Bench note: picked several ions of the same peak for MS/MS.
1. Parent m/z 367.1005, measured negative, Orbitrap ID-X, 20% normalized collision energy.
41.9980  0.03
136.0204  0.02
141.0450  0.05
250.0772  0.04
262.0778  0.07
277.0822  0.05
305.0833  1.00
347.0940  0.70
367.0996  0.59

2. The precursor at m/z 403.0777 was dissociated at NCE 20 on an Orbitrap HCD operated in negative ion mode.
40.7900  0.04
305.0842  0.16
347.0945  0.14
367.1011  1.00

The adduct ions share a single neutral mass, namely 368.1078 from 367.1005 as [M-H]-, 368.1083 from 403.0777 as [M+Cl]-.
Q: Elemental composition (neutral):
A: C19H14F2N4O2
Q: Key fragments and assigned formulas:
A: from the [M-H]- precursor, 347.0940 C19H12FN4O2-; 305.0833 C17H10FN4O-; 141.0450 C9H5N2-
Q: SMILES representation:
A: n1nc(-c2cc3ccccc3n2CC(=O)Nc2ccc(F)cc2F)oc1C
